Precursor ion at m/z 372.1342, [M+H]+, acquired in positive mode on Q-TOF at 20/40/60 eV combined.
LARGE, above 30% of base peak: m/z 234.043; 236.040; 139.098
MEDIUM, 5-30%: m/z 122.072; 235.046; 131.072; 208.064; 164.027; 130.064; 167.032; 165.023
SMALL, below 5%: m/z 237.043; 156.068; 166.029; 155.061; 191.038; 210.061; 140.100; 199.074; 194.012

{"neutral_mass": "371.1261", "candidate_formulas": "C17H18ClN7O (+2.1 ppm), C15H14FN9O2 (+4.0 ppm), C12H24ClFN5O3P (-5.4 ppm); 97 CHNOPSFCl formulas within 10 ppm", "formula": "C17H18ClN7O", "groups": "urea, benzene ring, pyrazole, aryl chloride", "name": "3-[1-(2-chlorophenyl)-5-methyl-1H-pyrazol-3-yl]-1-{2-[(pyrazin-2-yl)amino]ethyl}urea", "smiles": "Cc1cc(NC(=O)NCCNc2cnccn2)nn1-c1ccccc1Cl"}
